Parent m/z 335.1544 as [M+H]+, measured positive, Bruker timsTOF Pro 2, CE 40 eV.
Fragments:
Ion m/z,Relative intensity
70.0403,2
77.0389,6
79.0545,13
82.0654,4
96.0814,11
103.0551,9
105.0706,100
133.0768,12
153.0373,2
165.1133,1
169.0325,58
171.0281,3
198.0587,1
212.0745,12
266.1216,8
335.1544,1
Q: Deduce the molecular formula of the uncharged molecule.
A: C16H22N4O2S
Q: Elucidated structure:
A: CCc1ccc(S(=O)(=O)N2CCCC(Cn3cncn3)C2)cc1
